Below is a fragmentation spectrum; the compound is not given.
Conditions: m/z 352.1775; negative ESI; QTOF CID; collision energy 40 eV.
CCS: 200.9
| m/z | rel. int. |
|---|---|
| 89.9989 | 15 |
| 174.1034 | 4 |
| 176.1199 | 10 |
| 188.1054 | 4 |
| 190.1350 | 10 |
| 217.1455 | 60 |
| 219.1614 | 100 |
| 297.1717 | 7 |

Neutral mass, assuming [M-H]-: 352.1775 + 1.0073 = 353.1848 Da.
32 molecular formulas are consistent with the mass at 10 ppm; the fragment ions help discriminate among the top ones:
C19H23N5O2 -1.1 ppm, 100%
C18H27NO6 +2.7 ppm, 100%
C16H24FN5O3 -4.4 ppm, 100%
C17H28N3O3P -5.8 ppm, 100%
Explained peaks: C19H23N5O2 ties C18H27NO6. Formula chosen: C19H23N5O2 (-1.1 ppm, RDBE 11).
Can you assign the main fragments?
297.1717 C17H21N4O-, loss of C2HNO
219.1614 C12H19N4-, loss of C7H3NO2
217.1455 C12H17N4-, loss of C7H5NO2
190.1350 C11H16N3-, loss of C8H6N2O2
176.1199 C10H14N3-, loss of C9H8N2O2
174.1034 C10H12N3-, loss of C9H10N2O2
89.9989 C5NO-, loss of C14H22N4O
Structural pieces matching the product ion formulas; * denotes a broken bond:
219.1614 *N1CC(c2nc(C(C)C)n[nH]2)C(C2CC2)C1
217.1455 *N1CC(c2nc(C(C)C)n[nH]2)C(C2CC2)C1
176.1199 *C(c1nc(C(C)C)n[nH]1)C(*)C1CC1
174.1034 *C(c1nc(C(C)C)n[nH]1)C(*)C1CC1
With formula C19H23N5O2, the structure that explains the spectrum is Cc1oc(C#N)cc1C(=O)N1CC(c2nc(C(C)C)n[nH]2)C(C2CC2)C1.
